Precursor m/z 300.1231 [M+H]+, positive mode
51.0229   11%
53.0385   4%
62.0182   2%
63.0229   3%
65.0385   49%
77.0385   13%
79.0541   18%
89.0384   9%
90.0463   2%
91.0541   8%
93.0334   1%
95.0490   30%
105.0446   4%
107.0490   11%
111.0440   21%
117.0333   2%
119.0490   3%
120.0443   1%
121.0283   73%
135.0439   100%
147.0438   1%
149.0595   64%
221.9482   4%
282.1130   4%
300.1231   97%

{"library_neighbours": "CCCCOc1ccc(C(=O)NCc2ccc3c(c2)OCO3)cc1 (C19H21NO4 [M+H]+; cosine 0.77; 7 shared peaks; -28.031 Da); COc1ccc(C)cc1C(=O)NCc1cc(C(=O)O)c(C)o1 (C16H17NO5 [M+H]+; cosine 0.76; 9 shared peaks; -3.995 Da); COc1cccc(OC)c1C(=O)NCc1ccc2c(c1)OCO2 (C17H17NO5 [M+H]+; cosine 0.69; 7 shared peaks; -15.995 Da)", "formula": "C17H17NO4", "smiles": "CCOc1ccc(C(=O)NCc2cccc(C(=O)O)c2)cc1", "instrument": "Orbitrap ID-X, MSn scans merged into one pseudo-MS2", "collision_energy": "merged NCE 20/40/45/60"}
